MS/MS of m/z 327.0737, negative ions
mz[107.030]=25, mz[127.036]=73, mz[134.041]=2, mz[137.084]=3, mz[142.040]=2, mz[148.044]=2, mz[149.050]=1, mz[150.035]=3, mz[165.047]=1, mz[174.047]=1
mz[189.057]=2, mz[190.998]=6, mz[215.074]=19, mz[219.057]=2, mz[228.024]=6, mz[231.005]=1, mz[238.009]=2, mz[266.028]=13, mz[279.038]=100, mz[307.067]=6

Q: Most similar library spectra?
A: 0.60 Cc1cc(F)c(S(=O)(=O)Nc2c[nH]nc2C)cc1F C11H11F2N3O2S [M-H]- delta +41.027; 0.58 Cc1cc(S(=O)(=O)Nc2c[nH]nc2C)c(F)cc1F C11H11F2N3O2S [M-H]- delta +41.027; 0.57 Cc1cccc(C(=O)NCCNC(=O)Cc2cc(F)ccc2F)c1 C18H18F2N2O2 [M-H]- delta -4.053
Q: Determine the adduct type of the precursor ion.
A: [M-H]-
Q: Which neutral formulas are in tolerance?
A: C15H18ClFN2OS (-0.8 ppm), C13H14F2N4O2S (+1.3 ppm), C17H19Cl2FO (+3.9 ppm), C15H15ClF2N2O2 (+6.0 ppm); 85 CHNOPSFCl formulas within 10 ppm
Q: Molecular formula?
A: C13H14F2N4O2S
Q: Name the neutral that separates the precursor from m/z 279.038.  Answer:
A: C2H5F
Q: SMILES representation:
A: Cc1cc(S(=O)(=O)Nc2nc3n(n2)CCCC3)c(F)cc1F
Q: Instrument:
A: Bruker timsTOF Pro 2
Q: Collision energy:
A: 40 eV
Q: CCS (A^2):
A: 253.7
